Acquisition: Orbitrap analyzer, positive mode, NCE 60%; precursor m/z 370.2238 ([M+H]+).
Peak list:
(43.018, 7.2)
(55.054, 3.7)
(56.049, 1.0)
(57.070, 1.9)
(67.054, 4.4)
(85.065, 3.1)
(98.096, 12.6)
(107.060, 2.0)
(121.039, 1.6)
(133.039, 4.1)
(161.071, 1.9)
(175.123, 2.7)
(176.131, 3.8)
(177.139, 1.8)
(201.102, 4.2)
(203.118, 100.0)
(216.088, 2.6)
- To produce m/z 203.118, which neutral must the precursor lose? C8H13N3O
- Give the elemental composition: C20H27N5O2
- Notes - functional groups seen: amide, aniline nitrogen, pyridine, piperidine, pyrazole
- SMILES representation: CC1CCN(c2ccc(C(=O)Nc3cnn(CC4CCCO4)c3)cn2)CC1
